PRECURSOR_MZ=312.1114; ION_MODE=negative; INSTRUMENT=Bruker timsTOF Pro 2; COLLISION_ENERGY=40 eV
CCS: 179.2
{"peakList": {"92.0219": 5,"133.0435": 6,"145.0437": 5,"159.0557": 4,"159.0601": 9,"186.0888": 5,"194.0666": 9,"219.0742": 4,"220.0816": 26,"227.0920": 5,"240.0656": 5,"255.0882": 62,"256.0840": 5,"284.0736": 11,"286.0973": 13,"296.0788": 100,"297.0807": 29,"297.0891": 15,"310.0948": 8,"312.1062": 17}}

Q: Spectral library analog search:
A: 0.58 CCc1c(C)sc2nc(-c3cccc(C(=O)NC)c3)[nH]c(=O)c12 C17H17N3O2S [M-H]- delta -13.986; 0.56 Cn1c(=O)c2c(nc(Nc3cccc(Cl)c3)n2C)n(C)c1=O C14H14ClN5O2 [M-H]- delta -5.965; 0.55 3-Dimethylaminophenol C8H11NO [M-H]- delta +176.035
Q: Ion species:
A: [M-H]-
Q: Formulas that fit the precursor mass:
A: C9H17F2N5O5 (-3.5 ppm), C15H15N5O3 (+3.8 ppm), C10H21F2N5S2 (-6.3 ppm), C12H21F2NO4S (+8.8 ppm); 37 CHNOPSFCl formulas within 10 ppm
Q: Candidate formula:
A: C15H15N5O3
Q: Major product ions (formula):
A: 297.0891 C14H11N5O3-, 296.0788 C14H10N5O3-, 286.0973 C13H12N5O3-
Q: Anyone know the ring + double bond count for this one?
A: 11
Q: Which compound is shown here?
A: 8-(3-hydroxyphenyl)-1,3-dimethyl-1H,2H,3H,4H,6H,7H,8H-imidazo[1,2-g]purine-2,4-dione
Q: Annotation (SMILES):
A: Cn1c(=O)c2c(nc3n2CCN3c2cccc(O)c2)n(C)c1=O
